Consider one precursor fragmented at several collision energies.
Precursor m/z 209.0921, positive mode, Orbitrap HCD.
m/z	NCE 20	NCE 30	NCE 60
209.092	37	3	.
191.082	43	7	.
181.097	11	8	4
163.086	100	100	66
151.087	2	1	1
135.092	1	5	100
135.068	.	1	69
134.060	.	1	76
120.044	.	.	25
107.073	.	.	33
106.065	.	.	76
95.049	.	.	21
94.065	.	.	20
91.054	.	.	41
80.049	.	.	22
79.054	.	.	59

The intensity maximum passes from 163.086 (C9H11N2O+) at low energy to 135.092 (C8H11N2+) at high energy.
How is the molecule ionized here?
[M+H]+
Anyone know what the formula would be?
C10H12N2O3
Structure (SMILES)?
O=C(O)Cn1ncc2c(c1=O)CCCC2
